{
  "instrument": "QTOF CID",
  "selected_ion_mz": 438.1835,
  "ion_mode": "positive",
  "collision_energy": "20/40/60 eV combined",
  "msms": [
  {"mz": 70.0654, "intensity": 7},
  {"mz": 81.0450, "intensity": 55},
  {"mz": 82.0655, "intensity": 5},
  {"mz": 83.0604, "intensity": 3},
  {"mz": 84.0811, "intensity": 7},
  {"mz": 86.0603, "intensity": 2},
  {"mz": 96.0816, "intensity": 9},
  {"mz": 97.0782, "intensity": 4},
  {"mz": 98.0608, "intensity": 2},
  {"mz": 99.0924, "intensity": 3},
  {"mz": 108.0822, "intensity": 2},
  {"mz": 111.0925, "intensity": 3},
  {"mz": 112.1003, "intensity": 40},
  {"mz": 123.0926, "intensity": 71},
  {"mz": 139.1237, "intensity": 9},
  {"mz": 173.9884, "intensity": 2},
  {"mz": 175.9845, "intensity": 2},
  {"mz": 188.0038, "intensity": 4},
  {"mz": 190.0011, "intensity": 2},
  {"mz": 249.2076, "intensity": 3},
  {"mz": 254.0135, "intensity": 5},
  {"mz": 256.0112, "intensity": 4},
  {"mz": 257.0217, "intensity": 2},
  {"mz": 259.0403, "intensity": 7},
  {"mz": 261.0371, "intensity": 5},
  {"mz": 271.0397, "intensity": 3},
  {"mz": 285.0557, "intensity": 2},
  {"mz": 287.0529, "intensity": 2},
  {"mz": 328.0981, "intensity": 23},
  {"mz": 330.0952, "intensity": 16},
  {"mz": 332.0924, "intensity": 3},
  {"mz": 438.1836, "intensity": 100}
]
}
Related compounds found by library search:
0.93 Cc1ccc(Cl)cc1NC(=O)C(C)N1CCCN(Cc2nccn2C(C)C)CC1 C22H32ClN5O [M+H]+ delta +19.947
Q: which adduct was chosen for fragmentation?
[M+H]+
Candidate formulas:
C16H31N5O5S2 (-1.0 ppm), C21H29Cl2N5O (+3.0 ppm), C18H25FN7O3P (+5.0 ppm), C16H31F4N3O2S2 (-7.2 ppm); 174 CHNOPSFCl formulas within 10 ppm
What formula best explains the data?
C21H29Cl2N5O
Main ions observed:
123.0926 C7H11N2+, 112.1003 C6H12N2+, 81.0450 C4H5N2+
Structural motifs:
amide, tertiary amine, benzene ring, imidazole, aryl chloride
Structure, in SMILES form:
Clc1c(Cl)cccc1NC(=O)C(C)N1CCCN(Cc2nccn2C(C)C)CC1
